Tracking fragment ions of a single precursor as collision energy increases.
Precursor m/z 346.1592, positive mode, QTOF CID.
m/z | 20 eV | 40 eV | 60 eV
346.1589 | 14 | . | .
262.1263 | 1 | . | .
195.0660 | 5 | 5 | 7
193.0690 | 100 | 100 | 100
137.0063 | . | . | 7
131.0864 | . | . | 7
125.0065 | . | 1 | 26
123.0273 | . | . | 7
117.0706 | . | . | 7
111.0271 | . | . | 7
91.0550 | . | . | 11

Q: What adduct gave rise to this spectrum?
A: [M+H]+
Q: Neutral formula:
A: C18H23N3O2S
Q: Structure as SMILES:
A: Cc1nc(C2(NC(=O)c3cc4c(s3)CCCCCC4)CCC2)no1
